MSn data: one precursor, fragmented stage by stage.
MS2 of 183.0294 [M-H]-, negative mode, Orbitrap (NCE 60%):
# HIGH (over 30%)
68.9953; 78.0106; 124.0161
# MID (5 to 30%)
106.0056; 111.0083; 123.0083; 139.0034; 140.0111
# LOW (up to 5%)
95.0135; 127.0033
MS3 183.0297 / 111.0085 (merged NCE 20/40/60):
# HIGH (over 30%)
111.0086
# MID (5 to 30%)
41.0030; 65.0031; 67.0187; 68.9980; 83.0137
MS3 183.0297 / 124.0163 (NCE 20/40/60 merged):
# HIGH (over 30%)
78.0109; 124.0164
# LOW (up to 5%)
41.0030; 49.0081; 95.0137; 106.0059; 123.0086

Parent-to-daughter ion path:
C8H7O5-, minus C2H3O2 gives C6H4O3-
{"formula": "C8H8O5", "np_class": "Shikimates and Phenylpropanoids; Phenolic acids (C6-C1)", "smiles": "COC(=O)c1cc(O)c(O)c(O)c1", "name": "Methyl gallate"}
